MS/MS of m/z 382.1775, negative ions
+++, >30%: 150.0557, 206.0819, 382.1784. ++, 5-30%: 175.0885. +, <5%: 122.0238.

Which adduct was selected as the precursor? [M-H]-. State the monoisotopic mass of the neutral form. 383.1845. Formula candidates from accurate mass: C21H25N3O4 (+0.7 ppm), C16H34ClN3OS2 (+4.2 ppm), C12H30N7O3PS (-5.4 ppm), C11H26ClF4N7O (+6.3 ppm), C21H26ClN5 (-7.6 ppm); 69 CHNOPSFCl formulas within 10 ppm. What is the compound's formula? C21H25N3O4. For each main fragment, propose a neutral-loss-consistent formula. 206.0819 C11H12NO3-, 175.0885 C10H11N2O-, 150.0557 C8H8NO2-, 122.0238 C6H4NO2-. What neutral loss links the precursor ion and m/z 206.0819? C10H12N2O. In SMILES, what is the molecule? C(c1ccc(C(=O)NC)cc1)N(C)C(C)C(=O)Nc1ccc2c(c1)OCCO2. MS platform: Bruker timsTOF Pro 2. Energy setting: 20 eV. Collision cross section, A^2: 200.4.
